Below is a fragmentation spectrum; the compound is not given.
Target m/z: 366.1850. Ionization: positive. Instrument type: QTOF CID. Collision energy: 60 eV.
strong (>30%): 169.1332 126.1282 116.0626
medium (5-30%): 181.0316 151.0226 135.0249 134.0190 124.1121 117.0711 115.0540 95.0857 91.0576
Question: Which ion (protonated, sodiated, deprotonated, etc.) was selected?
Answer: [M+H]+
Question: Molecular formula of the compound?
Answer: C18H27N3O3S
Question: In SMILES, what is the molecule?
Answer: CN1CCCCC(CNC(=O)NCC2CS(=O)(=O)c3ccccc32)C1
